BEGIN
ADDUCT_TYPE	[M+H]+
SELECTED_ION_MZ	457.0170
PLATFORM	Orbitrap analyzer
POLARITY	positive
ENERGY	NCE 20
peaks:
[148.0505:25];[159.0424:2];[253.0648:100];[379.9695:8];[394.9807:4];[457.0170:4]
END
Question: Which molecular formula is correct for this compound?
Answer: C16H14FIN4O3
Question: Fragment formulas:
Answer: 394.9807 C14H9FIN4O+, 379.9695 C14H8FIN3O+, 148.0505 C7H6N3O+
Question: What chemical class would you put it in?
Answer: Organoheterocyclic compounds > Imidazopyridines
Question: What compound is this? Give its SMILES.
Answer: O=C(NOCCO)c1ccc2cncn2c1Nc1ccc(I)cc1F
